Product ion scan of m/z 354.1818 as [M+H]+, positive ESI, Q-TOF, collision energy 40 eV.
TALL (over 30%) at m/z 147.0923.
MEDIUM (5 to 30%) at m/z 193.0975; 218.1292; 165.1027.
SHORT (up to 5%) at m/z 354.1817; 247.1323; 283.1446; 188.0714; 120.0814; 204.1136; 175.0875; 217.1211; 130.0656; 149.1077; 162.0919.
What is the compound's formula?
C20H23N3O3
Give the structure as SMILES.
O=C(c1cc(N2CCCC2)ccn1)N1CCOC(c2cccc(O)c2)C1
Compound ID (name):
3-{4-[4-(pyrrolidin-1-yl)pyridine-2-carbonyl]morpholin-2-yl}phenol
